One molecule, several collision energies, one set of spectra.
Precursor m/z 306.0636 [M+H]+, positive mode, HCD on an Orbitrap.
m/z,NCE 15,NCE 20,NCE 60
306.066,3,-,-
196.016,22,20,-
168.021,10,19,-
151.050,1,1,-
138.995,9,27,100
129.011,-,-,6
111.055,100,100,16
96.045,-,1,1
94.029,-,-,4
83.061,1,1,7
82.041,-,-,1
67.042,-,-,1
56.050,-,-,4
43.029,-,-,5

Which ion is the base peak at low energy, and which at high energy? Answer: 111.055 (C5H7N2O+) and 138.995 (C7H4ClO+), respectively.
1. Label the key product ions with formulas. 196.016 C9H7ClNO2+; 168.021 C8H7ClNO+; 138.995 C7H4ClO+; 111.055 C5H7N2O+
2. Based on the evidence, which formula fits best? C14H12ClN3O3
3. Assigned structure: C(NC(=O)c1ccc(Cl)cc1)C(=O)NN=Cc1ccoc1
